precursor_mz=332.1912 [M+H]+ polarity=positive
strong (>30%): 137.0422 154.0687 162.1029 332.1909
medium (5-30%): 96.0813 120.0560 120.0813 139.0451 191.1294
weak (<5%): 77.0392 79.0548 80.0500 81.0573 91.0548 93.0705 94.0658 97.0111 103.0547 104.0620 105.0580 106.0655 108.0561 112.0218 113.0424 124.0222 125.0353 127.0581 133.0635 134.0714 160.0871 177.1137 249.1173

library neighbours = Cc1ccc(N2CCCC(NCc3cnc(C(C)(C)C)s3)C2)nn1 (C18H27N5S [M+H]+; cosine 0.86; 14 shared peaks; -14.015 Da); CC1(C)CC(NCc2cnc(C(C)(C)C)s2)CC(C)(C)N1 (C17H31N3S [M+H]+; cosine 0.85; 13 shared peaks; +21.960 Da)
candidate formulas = C17H25N5S (+2.6 ppm), C19H23F2N3 (-6.3 ppm), C14H21N9O (-9.0 ppm); 23 CHNOPSFCl formulas within 10 ppm
formula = C17H25N5S
fragments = 162.1029 C9H12N3+; 154.0687 C8H12NS+; 137.0422 C8H9S+; 120.0560 C6H6N3+; 96.0813 C6H10N+
rdbe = 8
name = [(2-tert-butyl-1,3-thiazol-5-yl)methyl]({[1-(pyridazin-3-yl)pyrrolidin-2-yl]methyl})amine
smiles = CC(C)(C)c1ncc(CNCC2CCCN2c2cccnn2)s1
instrument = Bruker timsTOF Pro 2
collision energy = stepped 20/40/60 eV
ccs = 180.0
